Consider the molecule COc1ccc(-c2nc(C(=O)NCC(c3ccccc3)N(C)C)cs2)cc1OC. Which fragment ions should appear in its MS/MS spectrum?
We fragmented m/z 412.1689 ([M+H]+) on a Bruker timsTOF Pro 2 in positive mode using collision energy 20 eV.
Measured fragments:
>30% | 367.112 [C20H19N2O3S+]
5-30% | 248.038 [C12H10NO3S+] / 369.110 / 412.170 [C22H26N3O3S+]
Ion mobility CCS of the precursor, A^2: 209.7
